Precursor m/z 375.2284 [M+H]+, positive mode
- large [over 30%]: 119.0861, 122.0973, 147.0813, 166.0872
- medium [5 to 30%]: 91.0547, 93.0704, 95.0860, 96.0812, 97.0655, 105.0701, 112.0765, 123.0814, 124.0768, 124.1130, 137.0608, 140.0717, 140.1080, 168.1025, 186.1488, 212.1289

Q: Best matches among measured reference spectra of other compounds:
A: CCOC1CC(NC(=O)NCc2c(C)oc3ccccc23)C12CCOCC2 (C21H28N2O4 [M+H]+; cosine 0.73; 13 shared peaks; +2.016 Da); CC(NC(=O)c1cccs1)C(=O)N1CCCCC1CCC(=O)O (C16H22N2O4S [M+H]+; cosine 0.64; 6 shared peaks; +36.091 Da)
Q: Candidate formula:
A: C21H30N2O4
Q: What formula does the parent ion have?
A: C21H31N2O4+
Q: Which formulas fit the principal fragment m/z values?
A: 166.0872 C9H12NO2+; 147.0813 C10H11O+; 119.0861 C9H11+
Q: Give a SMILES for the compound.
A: CCOC1CC(O)C12CCN(C(=O)NC1COc3c1ccc(C)c3C)CC2
Q: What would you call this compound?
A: N-(6,7-dimethyl-2,3-dihydro-1-benzofuran-3-yl)-1-ethoxy-3-hydroxy-7-azaspiro[3.5]nonane-7-carboxamide
Q: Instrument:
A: Bruker timsTOF Pro 2
Q: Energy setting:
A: 40 eV
Q: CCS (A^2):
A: 195.3
